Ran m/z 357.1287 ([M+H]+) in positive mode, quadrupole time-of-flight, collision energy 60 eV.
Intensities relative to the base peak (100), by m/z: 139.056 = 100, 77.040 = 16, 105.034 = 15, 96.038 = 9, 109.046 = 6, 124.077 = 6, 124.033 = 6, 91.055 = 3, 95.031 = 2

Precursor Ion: C16H22FN2O4S+
Formula: C16H21FN2O4S
Rdbe: 7
Groups: methoxy, tertiary amine, sulfonamide, benzene ring, furan, aryl fluoride
Smiles: COc1ccc(CN(C)Cc2ccc(S(=O)(=O)N(C)C)o2)cc1F
